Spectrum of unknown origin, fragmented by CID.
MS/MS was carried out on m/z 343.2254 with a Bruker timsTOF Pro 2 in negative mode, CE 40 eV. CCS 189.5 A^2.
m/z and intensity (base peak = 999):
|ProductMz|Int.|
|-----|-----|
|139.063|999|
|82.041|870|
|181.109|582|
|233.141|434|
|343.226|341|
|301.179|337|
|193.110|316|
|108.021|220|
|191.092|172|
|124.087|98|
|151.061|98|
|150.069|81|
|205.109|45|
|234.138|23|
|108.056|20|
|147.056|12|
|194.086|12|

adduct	[M-H]-
formula	C18H28N6O
smiles	Cc1nn(C)c(C)c1C1CCCN1CC(=O)Nc1ccnn1C(C)C
